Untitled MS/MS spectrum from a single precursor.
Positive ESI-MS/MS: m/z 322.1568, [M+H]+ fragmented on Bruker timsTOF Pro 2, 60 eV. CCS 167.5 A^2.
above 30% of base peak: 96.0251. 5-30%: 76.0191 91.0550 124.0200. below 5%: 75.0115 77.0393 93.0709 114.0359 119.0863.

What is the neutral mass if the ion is [M+H]+? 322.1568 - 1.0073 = 321.1495 Da.
Taking C16H20FN3O3 from the 33 candidates at 10 ppm (+2.0 ppm error, RDBE 8).
Fragment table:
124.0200 C6H3FNO+, loss of C10H18N2O2
96.0251 C5H3FN+, loss of C11H18N2O3
Rough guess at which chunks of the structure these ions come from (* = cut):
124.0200 *C(=O)c1ccc(F)cn1
96.0251 *c1ccc(F)cn1
Record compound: (2R,5S)-5-[1-(5-fluoropyridine-2-carbonyl)piperidin-4-yl]oxolane-2-carboxamide [C16H20FN3O3] C1(C2CCC(C(N)=O)O2)CCN(C(=O)c2ccc(F)cn2)CC1
